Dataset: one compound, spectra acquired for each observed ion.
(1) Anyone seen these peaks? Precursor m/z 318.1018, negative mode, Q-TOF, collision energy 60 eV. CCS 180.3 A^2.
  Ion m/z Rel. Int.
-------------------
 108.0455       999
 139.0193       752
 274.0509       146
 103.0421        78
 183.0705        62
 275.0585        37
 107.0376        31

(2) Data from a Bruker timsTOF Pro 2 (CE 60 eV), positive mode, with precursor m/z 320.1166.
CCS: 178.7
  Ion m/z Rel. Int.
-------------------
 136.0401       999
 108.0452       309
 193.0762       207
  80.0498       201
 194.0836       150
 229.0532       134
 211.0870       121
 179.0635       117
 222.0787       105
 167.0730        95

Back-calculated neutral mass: 319.1091 from 318.1018 as [M-H]-, 319.1093 from 320.1166 as [M+H]+.
1. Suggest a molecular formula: C16H18ClN3O2
2. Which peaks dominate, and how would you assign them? from the [M-H]- precursor, 275.0585 C14H12ClN2O2-, 274.0509 C14H11ClN2O2-, 183.0705 C9H12ClN2-, 108.0455 C6H6NO-, 103.0421 C7H5N-
3. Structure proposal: Cc1ccc(C(=O)Nc2ccc(Cl)c(CN(C)C)c2)c(=O)[nH]1
